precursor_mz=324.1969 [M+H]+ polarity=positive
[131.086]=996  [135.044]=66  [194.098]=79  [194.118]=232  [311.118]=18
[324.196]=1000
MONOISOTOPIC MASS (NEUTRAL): 323.1885. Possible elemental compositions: C16H28F3NS (+0.5 ppm), C21H25NO2 (+3.4 ppm), C15H27F2NO4 (-3.7 ppm), C13H30ClN5S (-4.4 ppm), C16H25F4NO (+7.4 ppm); 20 CHNOPSFCl formulas within 10 ppm. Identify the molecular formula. C21H25NO2. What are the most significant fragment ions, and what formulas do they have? 194.118 C11H16NO2+; 135.044 C8H7O2+; 131.086 C10H11+. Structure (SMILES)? CCCN(Cc1ccc(C(=O)O)cc1)C1CCc2ccccc2C1. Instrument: Bruker timsTOF Pro 2. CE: 20 eV. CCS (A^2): 180.9.
